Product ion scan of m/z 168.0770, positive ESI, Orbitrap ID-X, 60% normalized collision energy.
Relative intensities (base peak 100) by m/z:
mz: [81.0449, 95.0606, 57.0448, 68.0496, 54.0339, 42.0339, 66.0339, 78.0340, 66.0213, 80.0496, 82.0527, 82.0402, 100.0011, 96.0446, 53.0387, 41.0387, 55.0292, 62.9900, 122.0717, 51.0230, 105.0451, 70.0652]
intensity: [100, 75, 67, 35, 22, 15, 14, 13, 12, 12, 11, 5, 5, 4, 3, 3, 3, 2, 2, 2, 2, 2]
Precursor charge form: [M+H]+. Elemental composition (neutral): C7H9N3O2. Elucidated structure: CNc1nc(C)cc(C(=O)O)n1. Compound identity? 6-Methyl-2-(methylamino)pyrimidine-4-carboxylic acid.
